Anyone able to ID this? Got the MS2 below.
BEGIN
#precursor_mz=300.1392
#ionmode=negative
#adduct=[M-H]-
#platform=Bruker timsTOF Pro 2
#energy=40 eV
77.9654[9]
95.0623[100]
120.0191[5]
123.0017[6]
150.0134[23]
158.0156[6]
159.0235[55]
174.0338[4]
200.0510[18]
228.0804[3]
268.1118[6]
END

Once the [M-H]- adduct is accounted for, M = 300.1392 + 1.0073 = 301.1465 Da.
10 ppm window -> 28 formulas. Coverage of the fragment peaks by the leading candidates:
C11H17F2N7O +0.7 ppm, 84%
C13H23N3O3S +1.5 ppm, 100%
C11H25FNO5P +3.4 ppm, 92%
Assigning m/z 77.9654 as NO2S- works for C13H23N3O3S; the same peak has no subformula in C11H25FNO5P.
Top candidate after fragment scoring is C13H23N3O3S at +1.5 ppm with RDBE 4.
Peak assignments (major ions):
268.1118 C12H18N3O2S-, loss of methanol (CH4O)
200.0510 C7H10N3O2S-, loss of C6H12O
174.0338 C5H8N3O2S-, loss of C8H14O
159.0235 C5H7N2O2S-, loss of C8H15NO
158.0156 C5H6N2O2S-, loss of C8H16NO
150.0134 C6H4N3S-, loss of C7H18O3
123.0017 C5H3N2S-, loss of C8H19NO3
95.0623 C5H7N2-, loss of C8H15NO3S
77.9654 NO2S-, loss of C13H22N2O
Which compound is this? 1-ethyl-N-(3-methoxy-2,2,3-trimethylcyclobutyl)-1H-pyrazole-4-sulfonamide, C13H23N3O3S, SMILES CCn1cc(S(=O)(=O)NC2CC(C)(OC)C2(C)C)cn1.
Why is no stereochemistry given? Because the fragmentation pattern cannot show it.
